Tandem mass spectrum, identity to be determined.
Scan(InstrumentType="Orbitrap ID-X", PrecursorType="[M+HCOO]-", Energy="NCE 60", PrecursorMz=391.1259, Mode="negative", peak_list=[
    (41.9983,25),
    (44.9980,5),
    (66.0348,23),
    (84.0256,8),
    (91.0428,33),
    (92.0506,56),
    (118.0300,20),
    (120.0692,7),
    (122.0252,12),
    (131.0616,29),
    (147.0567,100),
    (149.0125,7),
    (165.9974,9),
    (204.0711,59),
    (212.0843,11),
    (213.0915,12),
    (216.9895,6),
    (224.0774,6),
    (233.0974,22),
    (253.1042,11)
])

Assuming [M+HCOO]-, subtracting the adduct gives 391.1259 - 44.9982 = 346.1277 Da for the neutral.
Accurate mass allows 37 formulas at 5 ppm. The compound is C14H20F2N4O2S (+0.6 ppm, 6 rings plus double bonds).
Main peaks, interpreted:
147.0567 C8H7N2O-, loss of C7H14F2N2O3S
131.0616 C8H7N2-, loss of C7H14F2N2O4S
120.0692 C7H8N2-, loss of C8H13F2N2O4S
118.0300 C7H4NO-, loss of C8H17F2N3O3S
92.0506 C6H6N-, loss of C9H15F2N3O4S
84.0256 C4H3FN-, loss of C11H18FN3O4S
66.0348 C4H4N-, loss of C11H17F2N3O4S
41.9983 CNO-, loss of C14H21F2N3O3S; cyanate
Annotated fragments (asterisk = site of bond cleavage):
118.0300 *C(=O)Nc1ccc(*)cc1
92.0506 *Nc1ccc(*)cc1
All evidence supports C14H20F2N4O2S with the connectivity CN=S(=O)(c1ccc(NC(=O)N2CCC(F)(F)C2)cc1)N(C)C.
